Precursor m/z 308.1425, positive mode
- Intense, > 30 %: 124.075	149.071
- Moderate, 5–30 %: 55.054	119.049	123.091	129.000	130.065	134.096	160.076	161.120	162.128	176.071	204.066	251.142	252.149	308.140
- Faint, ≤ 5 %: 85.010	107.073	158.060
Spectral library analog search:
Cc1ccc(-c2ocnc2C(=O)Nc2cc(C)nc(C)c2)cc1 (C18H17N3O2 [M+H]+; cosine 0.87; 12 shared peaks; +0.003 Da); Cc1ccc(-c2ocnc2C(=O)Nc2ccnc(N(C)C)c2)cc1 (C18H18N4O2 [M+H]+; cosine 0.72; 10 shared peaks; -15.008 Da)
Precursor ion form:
[M+H]+
Exact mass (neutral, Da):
307.1354
Composition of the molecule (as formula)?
C15H21N3O2S
Annotated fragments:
176.071 C10H10NO2+; 149.071 C8H9N2O+; 124.075 C7H10NO+; 123.091 C7H11N2+; 55.054 C4H7+
Deduced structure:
Cc1nc(-c2c[nH]c(C(=O)NC(C)(C)C(C)(C)O)c2)cs1
Instrument:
Orbitrap ID-X
Collision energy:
NCE 45
